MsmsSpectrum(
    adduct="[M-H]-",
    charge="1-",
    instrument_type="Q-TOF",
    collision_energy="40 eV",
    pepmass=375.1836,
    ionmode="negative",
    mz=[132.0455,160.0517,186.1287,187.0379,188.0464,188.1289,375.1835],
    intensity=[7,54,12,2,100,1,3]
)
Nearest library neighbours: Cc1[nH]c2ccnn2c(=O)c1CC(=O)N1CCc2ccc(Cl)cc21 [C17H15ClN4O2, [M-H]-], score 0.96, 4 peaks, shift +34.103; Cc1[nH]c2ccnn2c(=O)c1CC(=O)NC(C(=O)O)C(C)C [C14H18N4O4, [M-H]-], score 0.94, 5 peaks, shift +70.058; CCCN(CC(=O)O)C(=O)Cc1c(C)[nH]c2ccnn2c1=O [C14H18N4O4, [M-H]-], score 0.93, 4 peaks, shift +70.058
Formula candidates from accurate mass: C12H25FN10OS (-2.3 ppm), C22H24N4O2 (+2.5 ppm), C22H32OS2 (+3.8 ppm); 68 CHNOPSFCl formulas within 10 ppm
What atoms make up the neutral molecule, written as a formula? C22H24N4O2
In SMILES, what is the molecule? Cc1[nH]c2ccnn2c(=O)c1CC(=O)N1c2ccccc2C2(C)CCCCC12
